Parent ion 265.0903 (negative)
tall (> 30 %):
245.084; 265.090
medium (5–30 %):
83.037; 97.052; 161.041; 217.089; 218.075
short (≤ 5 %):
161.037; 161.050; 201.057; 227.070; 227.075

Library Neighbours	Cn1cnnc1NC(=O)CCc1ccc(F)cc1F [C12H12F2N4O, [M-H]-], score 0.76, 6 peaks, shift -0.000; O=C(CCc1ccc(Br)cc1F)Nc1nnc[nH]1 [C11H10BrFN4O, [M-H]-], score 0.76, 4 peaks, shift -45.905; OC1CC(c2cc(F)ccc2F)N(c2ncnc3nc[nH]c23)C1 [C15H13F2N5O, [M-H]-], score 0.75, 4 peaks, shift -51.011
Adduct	[M-H]-
Neutral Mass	266.0979
Candidate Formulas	C12H12F2N4O (-1.3 ppm), C10H17F2N2O2P (-7.5 ppm), C14H15FO4 (+8.0 ppm), C10H14N6OS (+9.8 ppm); 22 CHNOPSFCl formulas within 10 ppm
Formula	C12H12F2N4O
Fragments	245.084 C12H10FN4O-; 217.089 C11H10FN4-; 97.052 C3H5N4-
Rdbe	8
Smiles	Cn1cnnc1NC(=O)CCc1cc(F)ccc1F
Instrument	Bruker timsTOF Pro 2
Collision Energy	20 eV
Ccs	160.0
